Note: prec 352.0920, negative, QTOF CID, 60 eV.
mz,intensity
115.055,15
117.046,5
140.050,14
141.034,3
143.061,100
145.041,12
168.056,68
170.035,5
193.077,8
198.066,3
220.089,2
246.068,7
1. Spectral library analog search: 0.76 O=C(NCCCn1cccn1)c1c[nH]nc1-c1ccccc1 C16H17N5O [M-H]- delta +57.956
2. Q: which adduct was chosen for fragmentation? [M-H]-
3. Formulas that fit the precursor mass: C16H14F3N3O3 (+1.6 ppm), C13H19Cl2F2N5 (+2.0 ppm), C10H15F3N7O2P (+4.5 ppm), C13H15N5O7 (+6.0 ppm), C16H17ClF5N (+6.5 ppm); 98 CHNOPSFCl formulas within 10 ppm
4. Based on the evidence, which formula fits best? C16H14F3N3O3
5. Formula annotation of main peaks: 246.068 C15H8N3O-; 198.066 C11H8N3O-; 168.056 C10H6N3-; 143.061 C9H7N2-
6. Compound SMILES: O=C(O)C1CN(C(=O)c2cc(-c3ccccc3)[nH]n2)CC1C(F)(F)F
7. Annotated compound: (3S,4S)-1-(5-phenyl-1H-pyrazole-3-carbonyl)-4-(trifluoromethyl)pyrrolidine-3-carboxylic acid
